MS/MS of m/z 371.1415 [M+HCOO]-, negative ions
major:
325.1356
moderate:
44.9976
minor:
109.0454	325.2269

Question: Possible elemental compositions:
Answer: C19H19FN2O2 (+0.7 ppm), C12H27N2O4PS (+1.2 ppm), C21H23ClO (-1.4 ppm), C13H25Cl2FN4 (-2.2 ppm), C14H19F5N2O (+4.7 ppm); 23 CHNOPSFCl formulas within 5 ppm
Question: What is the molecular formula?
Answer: C19H19FN2O2
Question: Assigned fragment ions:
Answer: 325.1356 C19H18FN2O2-
Question: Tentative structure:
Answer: Cc1ccc(NC(=O)Cc2ccc(F)cc2)cc1N1CCCC1=O
Question: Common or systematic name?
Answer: 2-(4-fluorophenyl)-N-[4-methyl-3-(2-oxopyrrolidin-1-yl)phenyl]acetamide
Question: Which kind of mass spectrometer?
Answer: Orbitrap ID-X
Question: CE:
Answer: NCE 20
